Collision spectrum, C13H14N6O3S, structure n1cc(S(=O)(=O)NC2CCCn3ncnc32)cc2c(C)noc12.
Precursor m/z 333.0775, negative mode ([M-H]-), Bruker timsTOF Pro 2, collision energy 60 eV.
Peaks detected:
118.018:100 106.030:10 119.025:10[C6H3N2O-] 68.025:8[C2H2N3-] 89.014:7[C5HN2-] 93.020:4[C3HN4-] 133.041:4[C7H5N2O-] 133.028:4 121.005:3 144.020:3 135.069:3[C6H7N4-] 145.041:3
CCS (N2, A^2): 172.2
